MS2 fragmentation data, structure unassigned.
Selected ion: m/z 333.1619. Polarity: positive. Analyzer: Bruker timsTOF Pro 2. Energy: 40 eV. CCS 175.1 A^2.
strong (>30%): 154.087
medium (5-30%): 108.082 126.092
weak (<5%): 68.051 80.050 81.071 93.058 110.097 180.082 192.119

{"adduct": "[M+H]+", "neutral_mass": "332.1536", "fragments": "126.092 C7H12NO+; 110.097 C7H12N+", "formula": "C18H21FN2O3", "smiles": "O=C(O)C1CCC(C(=O)N2CCCc3cc(F)ccc32)N1C1CC1", "name": "1-cyclopropyl-5-(6-fluoro-1,2,3,4-tetrahydroquinoline-1-carbonyl)pyrrolidine-2-carboxylic acid"}
